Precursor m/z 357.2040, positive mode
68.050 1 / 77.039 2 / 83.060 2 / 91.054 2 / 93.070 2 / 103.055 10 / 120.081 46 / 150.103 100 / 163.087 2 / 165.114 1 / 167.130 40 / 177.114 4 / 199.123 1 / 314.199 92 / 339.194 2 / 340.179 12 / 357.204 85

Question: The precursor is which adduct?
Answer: [M+H]+
Question: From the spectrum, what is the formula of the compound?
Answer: C18H24N6O2
Question: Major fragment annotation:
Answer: 340.179 C18H22N5O2+, 314.199 C17H24N5O+, 167.130 C8H15N4+, 150.103 C8H12N3+, 120.081 C8H10N+
Question: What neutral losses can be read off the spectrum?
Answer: H3N (ammonia) to 340.179; CHNO (isocyanic acid) to 314.199
Question: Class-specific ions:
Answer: 120.081 = phenylalanine immonium
Question: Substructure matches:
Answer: amide, urea, benzene ring
Question: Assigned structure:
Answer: c1(CC)nc2n(n1)CCCC2NC(=O)C(Cc1ccccc1)NC(N)=O
Question: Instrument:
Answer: Bruker timsTOF Pro 2
Question: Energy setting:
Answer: 20/40/60 eV combined
Question: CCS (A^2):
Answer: 183.4
